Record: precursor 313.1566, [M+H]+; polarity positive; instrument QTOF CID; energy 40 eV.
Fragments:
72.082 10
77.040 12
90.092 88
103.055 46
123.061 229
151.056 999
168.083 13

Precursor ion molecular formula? C15H22FN2O4+. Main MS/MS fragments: 151.056 C9H8FO+, 123.061 C8H8F+, 90.092 C4H12NO+. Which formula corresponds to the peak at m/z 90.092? C4H12NO+. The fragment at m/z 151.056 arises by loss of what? C6H14N2O3. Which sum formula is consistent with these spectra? C15H21FN2O4. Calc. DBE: 6. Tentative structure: CC(CO)CNC(=O)NCCc1cc(F)cc2c1OCOC2.
